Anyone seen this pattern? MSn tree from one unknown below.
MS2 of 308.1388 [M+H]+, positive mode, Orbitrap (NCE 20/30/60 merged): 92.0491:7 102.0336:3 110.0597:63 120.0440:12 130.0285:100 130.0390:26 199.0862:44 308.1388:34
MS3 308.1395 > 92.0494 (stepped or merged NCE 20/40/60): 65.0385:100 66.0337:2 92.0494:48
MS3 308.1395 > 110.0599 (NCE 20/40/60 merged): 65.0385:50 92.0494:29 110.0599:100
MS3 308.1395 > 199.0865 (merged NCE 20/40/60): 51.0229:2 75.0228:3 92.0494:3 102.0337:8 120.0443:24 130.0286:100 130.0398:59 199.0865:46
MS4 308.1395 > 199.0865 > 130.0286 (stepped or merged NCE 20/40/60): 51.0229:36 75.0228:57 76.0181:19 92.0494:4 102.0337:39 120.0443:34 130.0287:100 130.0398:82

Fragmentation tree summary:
C18H18N3O2+ -(C12H12N2O2)-> C6H6N+
C18H18N3O2+ -(C12H10N2O)-> C6H8NO+
C18H18N3O2+ -(C6H7NO)-> C12H11N2O+ -(C4H7N)-> C8H4NO+
Formula	C18H17N3O2
Smiles	Cc1cccc(OC2CCN(C(=O)c3ccc(C#N)cc3)C2)n1
